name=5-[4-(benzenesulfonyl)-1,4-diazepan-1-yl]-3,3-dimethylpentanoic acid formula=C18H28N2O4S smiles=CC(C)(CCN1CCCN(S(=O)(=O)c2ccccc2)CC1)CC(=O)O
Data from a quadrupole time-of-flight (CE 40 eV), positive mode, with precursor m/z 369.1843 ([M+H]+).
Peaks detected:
83.086 25 C6H11+
87.081 12 C5H11O+
99.092 9 C5H11N2+
111.081 18 C7H11O+
113.106 17 C6H13N2+
129.092 24 C7H13O2+
184.134 11 C10H18NO2+
213.070 10
241.101 100 C11H17N2O2S+
307.149 93 C16H23N2O2S+
351.175 12 C18H27N2O3S+
369.185 34 C18H29N2O4S+
